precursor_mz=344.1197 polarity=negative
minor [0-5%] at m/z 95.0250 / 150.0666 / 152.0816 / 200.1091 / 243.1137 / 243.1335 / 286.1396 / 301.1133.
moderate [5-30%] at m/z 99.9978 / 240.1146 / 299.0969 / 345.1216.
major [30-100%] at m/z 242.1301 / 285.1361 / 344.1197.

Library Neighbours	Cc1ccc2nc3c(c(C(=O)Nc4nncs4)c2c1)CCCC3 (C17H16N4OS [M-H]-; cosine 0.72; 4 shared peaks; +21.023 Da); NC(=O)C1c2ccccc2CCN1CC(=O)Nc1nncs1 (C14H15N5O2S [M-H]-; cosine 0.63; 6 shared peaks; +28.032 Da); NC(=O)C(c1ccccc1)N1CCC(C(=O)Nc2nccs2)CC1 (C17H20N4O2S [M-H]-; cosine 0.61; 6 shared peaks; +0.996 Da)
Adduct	[M-H]-
Candidate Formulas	C11H22F2N3O5P (+1.3 ppm), C16H19N5O2S (+3.0 ppm), C8H24ClN9S2 (-4.3 ppm); 66 CHNOPSFCl formulas within 10 ppm
Formula	C16H19N5O2S
Fragments	301.1133 C15H17N4OS-, 299.0969 C15H15N4OS-, 242.1301 C14H16N3O-, 240.1146 C14H14N3O-, 99.9978 C2H2N3S-
Neutral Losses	CHNO (isocyanic acid) to 301.1133, CH3NO (formamide (or NH3 + CO)) to 299.0969
Smiles	NC(=O)C(c1ccccc1)N1CCCC(C(=O)Nc2nncs2)C1
Instrument	Bruker timsTOF Pro 2
Collision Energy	stepped 20/40/60 eV
Ccs	179.7
